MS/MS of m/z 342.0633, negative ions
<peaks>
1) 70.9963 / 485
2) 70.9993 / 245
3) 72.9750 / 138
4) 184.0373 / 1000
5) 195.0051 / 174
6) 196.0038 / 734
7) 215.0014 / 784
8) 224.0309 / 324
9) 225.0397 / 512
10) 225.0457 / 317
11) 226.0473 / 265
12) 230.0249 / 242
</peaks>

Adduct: [M-H]-
Candidate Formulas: C10H19ClN3O6P (+1.7 ppm), C9H17F4NO6S (-2.0 ppm), C13H12F3N5OS (-2.6 ppm), C12H10N9O2P (+3.1 ppm), C17H13NO7 (+4.0 ppm); 91 CHNOPSFCl formulas within 10 ppm
Formula: C13H12F3N5OS
Fragments: 230.0249 C10H7F3NS-, 226.0473 C11H7F3NO-, 195.0051 C10H2F3O-, 184.0373 C9H5F3N-, 72.9750 C2HOS-, 70.9963 C3H3S-
Groups: lactam, thioether, benzene ring, trifluoromethyl
Smiles: Cn1nnnc1SC1CCN(c2ccc(C(F)(F)F)cc2)C1=O
Name: 3-[(1-methyl-1H-1,2,3,4-tetrazol-5-yl)sulfanyl]-1-[4-(trifluoromethyl)phenyl]pyrrolidin-2-one
Instrument: Bruker timsTOF Pro 2
Collision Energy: 60 eV
Ccs: 172.2
